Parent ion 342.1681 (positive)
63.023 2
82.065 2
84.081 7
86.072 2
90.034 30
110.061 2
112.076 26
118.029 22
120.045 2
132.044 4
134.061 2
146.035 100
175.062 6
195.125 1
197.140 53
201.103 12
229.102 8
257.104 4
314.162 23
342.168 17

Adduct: [M+H]+
Neutral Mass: 341.1600
Formula: C16H19N7O2
Precursor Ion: C16H20N7O2+
Fragments: 197.140 C9H17N4O+; 175.062 C8H7N4O+; 146.035 C7H4N3O+; 118.029 C7H4NO+; 112.076 C6H10NO+; 90.034 C6H4N+; 84.081 C5H10N+
Diagnostic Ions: 84.081 = tetrahydropyridinium (piperidine type)
Smiles: CN(C)c1noc(C2CCN(C(=O)c3cccc4nn[nH]c34)CC2)n1
Instrument: Bruker timsTOF Pro 2
Collision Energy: 20/40/60 eV combined
Ccs: 171.2
